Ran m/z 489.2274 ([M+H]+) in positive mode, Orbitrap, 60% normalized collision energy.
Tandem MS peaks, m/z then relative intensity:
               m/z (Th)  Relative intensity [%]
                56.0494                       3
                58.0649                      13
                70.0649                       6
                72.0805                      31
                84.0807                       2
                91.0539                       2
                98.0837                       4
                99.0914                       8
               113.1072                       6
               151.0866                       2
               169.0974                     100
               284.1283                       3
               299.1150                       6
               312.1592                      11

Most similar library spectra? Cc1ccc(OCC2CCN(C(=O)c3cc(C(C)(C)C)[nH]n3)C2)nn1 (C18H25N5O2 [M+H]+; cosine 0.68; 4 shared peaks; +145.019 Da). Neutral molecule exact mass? 488.2206. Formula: C23H32N6O4S. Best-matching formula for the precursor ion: C23H33N6O4S+. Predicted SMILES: CCCc1nc(C)c2c(=O)nc(-c3cc(S(=O)(=O)N4CCN(CC)CC4)ccc3OCC)[nH]n12.
